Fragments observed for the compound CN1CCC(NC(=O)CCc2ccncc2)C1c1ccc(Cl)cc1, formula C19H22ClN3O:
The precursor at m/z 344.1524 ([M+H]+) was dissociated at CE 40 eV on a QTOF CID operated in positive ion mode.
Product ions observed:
101.0705 241
106.0657 999 C7H8N+
134.0598 153 C8H8NO+
159.1032 125 C11H13N+
168.0579 133 C9H11ClN+
194.0724 380 C11H13ClN+
205.0533 152 C11H10ClN2+
Collision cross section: 179.8
